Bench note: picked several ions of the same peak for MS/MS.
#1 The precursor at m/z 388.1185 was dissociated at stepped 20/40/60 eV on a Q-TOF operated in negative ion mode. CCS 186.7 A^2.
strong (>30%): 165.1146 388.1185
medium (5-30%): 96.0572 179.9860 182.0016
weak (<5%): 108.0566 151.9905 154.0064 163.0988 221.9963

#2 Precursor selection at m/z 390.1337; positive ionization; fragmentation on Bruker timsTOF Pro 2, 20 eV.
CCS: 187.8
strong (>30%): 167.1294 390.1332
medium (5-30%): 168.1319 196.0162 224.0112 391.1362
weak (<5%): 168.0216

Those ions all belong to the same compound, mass 389.1258 from 388.1185 as [M-H]-; 389.1264 from 390.1337 as [M+H]+.
formula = C18H20ClN5O3
fragments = from the [M+H]+ precursor, 224.0112 C10H7ClNO3+; 196.0162 C9H7ClNO2+; 167.1294 C8H15N4+
smiles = Cc1nc(C2CCCN(C(=O)CN3C(=O)COc4ccc(Cl)cc43)C2)n[nH]1
